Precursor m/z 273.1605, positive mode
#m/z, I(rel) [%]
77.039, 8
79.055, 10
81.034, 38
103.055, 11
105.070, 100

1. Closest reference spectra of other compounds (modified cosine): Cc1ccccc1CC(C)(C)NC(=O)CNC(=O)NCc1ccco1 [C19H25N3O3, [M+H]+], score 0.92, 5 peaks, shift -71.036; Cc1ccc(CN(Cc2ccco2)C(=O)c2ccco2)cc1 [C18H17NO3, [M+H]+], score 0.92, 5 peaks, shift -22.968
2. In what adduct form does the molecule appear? [M+H]+
3. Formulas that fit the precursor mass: C11H23F3N2S (-0.7 ppm), C16H20N2O2 (+2.7 ppm), C13H24ClF3 (+5.0 ppm), C11H21ClN6 (+5.9 ppm); 14 CHNOPSFCl formulas within 10 ppm
4. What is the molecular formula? C16H20N2O2
5. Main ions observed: 105.070 C8H9+, 103.055 C8H7+, 81.034 C5H5O+, 79.055 C6H7+, 77.039 C6H5+
6. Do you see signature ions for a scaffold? 77.039 = phenyl
7. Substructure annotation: amide, tertiary amine, benzene ring, furan
8. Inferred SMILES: CN(CC(=O)NCc1ccco1)C(C)c1ccccc1
9. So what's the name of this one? N-[(furan-2-yl)methyl]-2-[methyl(1-phenylethyl)amino]acetamide
10. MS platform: Bruker timsTOF Pro 2
11. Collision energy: 40 eV
12. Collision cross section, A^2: 164.8
